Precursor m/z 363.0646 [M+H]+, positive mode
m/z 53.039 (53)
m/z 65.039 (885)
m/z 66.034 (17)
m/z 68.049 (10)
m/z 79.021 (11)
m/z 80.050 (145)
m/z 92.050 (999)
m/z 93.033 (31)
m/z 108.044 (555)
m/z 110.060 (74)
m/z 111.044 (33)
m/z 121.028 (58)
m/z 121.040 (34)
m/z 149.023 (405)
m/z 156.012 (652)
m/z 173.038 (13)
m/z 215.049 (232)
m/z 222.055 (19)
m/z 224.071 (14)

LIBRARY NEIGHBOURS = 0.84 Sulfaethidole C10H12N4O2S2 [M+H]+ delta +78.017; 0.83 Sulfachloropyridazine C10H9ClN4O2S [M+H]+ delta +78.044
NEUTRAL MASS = 362.0573
FORMULA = C16H14N2O6S
SMILES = CC(=O)NS(=O)(=O)c1ccc(NC(=O)c2ccccc2C(=O)O)cc1
NAME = Phthalylsulfacetamide
INSTRUMENT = Orbitrap ID-X, MSn scans merged into one pseudo-MS2
COLLISION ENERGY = NCE 15/20/40/60 merged
